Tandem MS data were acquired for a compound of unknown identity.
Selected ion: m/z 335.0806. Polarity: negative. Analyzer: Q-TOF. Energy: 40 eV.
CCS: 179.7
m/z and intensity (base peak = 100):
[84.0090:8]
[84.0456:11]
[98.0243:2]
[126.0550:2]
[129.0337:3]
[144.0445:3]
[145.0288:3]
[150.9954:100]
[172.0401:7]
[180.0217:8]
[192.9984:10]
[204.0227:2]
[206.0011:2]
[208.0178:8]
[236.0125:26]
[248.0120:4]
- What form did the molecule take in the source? [M-H]-
- What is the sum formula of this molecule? C16H17ClN2O4
- Can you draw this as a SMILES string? C(C(O)CNC(=O)c1ccc(Cl)c2occc12)N1CCCC1=O
